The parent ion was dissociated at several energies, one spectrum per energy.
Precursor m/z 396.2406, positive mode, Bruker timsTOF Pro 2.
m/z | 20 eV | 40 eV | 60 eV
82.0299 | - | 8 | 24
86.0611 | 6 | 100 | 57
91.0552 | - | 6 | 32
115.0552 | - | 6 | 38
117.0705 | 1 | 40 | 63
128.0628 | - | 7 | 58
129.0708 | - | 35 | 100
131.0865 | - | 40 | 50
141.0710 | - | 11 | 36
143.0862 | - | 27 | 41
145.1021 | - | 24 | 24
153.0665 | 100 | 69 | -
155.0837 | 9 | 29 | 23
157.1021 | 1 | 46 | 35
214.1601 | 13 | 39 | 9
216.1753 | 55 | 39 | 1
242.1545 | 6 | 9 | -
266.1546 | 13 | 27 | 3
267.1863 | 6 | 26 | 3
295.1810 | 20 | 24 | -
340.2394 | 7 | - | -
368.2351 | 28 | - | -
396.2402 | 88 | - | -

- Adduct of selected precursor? [M+H]+
- Annotate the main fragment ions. 216.1753 C15H22N+, 214.1601 C15H20N+, 157.1021 C12H13+, 145.1021 C11H13+, 143.0862 C11H11+, 141.0710 C11H9+, 131.0865 C10H11+, 129.0708 C10H9+
- State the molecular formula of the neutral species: C22H29N5O2
- Assigned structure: CN(C)C(=O)Cn1cc(C(=O)N2CCCC3(CCCCc4ccccc43)C2)nn1
